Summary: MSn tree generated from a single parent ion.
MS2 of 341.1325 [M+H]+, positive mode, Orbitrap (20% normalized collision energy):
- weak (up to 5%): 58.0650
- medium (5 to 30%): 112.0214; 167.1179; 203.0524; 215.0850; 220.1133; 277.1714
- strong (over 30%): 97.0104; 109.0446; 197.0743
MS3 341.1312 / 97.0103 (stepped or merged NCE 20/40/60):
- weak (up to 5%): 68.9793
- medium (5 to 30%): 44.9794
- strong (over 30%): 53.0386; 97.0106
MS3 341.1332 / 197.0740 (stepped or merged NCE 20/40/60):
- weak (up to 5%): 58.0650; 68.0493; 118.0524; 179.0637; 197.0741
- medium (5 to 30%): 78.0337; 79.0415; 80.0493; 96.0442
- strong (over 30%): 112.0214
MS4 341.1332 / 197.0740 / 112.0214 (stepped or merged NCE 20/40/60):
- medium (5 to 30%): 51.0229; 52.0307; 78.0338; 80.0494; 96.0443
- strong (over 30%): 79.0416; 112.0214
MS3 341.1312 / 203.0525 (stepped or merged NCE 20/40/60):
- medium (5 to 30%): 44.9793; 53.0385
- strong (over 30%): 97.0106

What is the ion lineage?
C16H22FN2O3S+, minus C7H9FO2 gives C9H13N2OS+, minus C4H7NO gives C5H6NS+
Question: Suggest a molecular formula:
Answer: C16H21FN2O3S
Question: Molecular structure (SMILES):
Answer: O=C(NC1CC1)C1CCN(S(=O)(=O)Cc2ccc(F)cc2)CC1
